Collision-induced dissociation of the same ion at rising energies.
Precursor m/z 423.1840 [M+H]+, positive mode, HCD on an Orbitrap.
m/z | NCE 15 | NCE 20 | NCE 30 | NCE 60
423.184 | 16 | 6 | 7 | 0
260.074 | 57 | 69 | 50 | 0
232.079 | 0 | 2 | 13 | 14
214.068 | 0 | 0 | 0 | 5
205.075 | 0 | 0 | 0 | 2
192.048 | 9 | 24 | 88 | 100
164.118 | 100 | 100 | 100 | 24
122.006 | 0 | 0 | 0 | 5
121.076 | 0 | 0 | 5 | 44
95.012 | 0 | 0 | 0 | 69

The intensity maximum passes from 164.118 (C9H14N3+) at low energy to 192.048 (C10H10NOS+) at high energy.
Question: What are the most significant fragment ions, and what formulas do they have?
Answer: 260.074 C14H14NO2S+, 232.079 C13H14NOS+, 192.048 C10H10NOS+, 164.118 C9H14N3+, 121.076 C7H9N2+, 95.012 C5H3O2+
Question: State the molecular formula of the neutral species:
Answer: C23H26N4O2S
Question: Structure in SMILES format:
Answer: O=C(Nc1sc2c(c1CN1CCN(c3ccccn3)CC1)CCCC2)c1ccco1
